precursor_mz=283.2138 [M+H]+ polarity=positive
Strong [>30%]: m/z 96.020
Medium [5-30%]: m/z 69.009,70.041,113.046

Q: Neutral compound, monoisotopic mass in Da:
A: 282.2056
Q: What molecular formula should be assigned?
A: C14H26N4O2
Q: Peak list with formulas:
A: 113.046 C3H5N4O+; 96.020 C3H2N3O+; 70.041 C2H4N3+
Q: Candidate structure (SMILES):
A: CC(C)(C)n1cnc(C(=O)NC(C)(C)C(C)(C)CO)n1
Q: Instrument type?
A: Bruker timsTOF Pro 2
Q: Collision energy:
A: 60 eV
Q: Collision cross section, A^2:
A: 171.0
